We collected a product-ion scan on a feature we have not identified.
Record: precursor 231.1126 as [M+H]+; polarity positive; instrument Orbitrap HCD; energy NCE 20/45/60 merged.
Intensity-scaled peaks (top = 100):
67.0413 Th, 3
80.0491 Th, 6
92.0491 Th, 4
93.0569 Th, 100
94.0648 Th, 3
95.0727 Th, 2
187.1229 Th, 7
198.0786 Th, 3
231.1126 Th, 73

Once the [M+H]+ adduct is accounted for, M = 231.1126 - 1.0073 = 230.1053 Da.
Tolerance 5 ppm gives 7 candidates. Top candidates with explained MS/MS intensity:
C13H14N2O2 -0.9 ppm, 100%
C8H15ClN6 +2.8 ppm, 93%
C6H14N8S -3.9 ppm, 93%
m/z 187.1229 fits C12H15N2+ from C13H14N2O2 but has no sub-formula in C8H15ClN6.
The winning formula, C13H14N2O2, shows a -0.9 ppm deviation and RDBE 8.
Explaining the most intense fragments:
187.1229 C12H15N2+, loss of carbon dioxide (CO2)
93.0569 C6H7N+, loss of C7H8NO2
92.0491 C6H6N+, loss of C7H9NO2
80.0491 C5H6N+, loss of C8H9NO2
Here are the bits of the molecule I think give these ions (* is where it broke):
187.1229 *c1cc(C)n(Cc2ccncc2)c1C
93.0569 *Cc1ccncc1
92.0491 *Cc1ccncc1
80.0491 *c1ccncc1
Formula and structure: C13H14N2O2; c1c(C(=O)O)c(C)n(Cc2ccncc2)c1C
